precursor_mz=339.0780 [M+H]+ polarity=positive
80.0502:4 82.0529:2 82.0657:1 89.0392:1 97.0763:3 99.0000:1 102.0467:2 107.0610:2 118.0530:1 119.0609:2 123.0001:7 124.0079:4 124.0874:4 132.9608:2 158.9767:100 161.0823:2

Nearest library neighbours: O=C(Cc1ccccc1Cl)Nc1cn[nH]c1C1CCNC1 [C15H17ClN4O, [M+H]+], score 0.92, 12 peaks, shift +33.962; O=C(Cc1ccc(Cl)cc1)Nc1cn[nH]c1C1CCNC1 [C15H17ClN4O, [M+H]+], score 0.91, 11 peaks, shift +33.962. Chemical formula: C15H16Cl2N4O. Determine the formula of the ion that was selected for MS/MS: C15H17Cl2N4O+. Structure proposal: O=C(Cc1c(Cl)cccc1Cl)Nc1cn[nH]c1C1CCNC1. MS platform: Bruker timsTOF Pro 2. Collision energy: 60 eV. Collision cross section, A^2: 173.8.
